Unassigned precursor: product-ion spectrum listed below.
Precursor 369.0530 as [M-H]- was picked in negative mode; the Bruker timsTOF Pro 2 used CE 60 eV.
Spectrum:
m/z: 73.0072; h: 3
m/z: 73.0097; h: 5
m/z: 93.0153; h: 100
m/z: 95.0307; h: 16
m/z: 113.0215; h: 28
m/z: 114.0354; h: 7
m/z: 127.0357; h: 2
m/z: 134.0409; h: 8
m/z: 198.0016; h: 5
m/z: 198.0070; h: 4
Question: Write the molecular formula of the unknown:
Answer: C16H13F3N2O3S
Question: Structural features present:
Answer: lactam; sulfonamide; benzene ring; aryl fluoride
Question: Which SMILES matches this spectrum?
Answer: O=C1C(NS(=O)(=O)c2c(F)cccc2F)CCN1c1ccccc1F
